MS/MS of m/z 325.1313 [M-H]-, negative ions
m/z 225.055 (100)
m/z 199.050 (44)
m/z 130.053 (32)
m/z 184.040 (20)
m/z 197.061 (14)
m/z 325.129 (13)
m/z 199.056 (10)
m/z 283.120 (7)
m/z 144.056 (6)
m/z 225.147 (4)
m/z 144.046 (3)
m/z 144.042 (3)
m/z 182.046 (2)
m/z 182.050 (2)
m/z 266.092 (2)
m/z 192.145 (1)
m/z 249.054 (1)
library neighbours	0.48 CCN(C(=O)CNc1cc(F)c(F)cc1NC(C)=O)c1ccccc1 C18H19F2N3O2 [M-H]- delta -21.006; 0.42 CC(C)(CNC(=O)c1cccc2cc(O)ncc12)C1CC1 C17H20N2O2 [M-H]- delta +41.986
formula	C17H18N4O3
fragments	283.120 C15H15N4O2-; 144.056 C8H6N3-; 144.046 C9H6NO-
groups	amide; benzene ring
smiles	c1(Cc2nc(C(C)(C)NC(C)=O)no2)coc(-c2ccccc2)n1
name	N-(2-{5-[(2-phenyl-1,3-oxazol-4-yl)methyl]-1,2,4-oxadiazol-3-yl}propan-2-yl)acetamide
instrument	Bruker timsTOF Pro 2
collision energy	20 eV
ccs	186.3
